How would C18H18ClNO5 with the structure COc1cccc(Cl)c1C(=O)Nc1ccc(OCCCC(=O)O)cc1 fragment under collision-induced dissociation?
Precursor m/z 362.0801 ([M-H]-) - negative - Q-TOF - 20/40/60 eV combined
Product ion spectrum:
peak_mz 107.040 intensity 11 label C6H5NO- / peak_mz 134.026 intensity 4 label C7H4NO2- / peak_mz 215.010 intensity 4 / peak_mz 225.043 intensity 61 / peak_mz 244.016 intensity 30 / peak_mz 276.042 intensity 100 / peak_mz 362.082 intensity 9
